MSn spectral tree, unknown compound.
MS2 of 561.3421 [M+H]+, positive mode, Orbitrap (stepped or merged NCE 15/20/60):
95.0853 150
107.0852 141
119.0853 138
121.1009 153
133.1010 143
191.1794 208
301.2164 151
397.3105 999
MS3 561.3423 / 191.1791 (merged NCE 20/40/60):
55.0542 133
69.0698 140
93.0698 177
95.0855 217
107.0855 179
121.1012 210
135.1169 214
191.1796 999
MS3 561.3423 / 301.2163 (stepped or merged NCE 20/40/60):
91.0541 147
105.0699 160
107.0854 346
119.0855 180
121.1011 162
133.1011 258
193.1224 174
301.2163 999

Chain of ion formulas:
C32H49O8+, minus C18H26O8 gives C14H23+
C32H49O8+, minus C12H20O6 gives C20H29O2+
Q: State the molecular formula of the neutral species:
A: C32H48O8
Q: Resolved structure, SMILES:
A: CC(=O)OC1CC2C3(C)CCC(OC(=O)CC(=O)O)C(C)(C)C3CCC2(C)C2(C)CCC(C3(C)CCC(=O)O3)C12
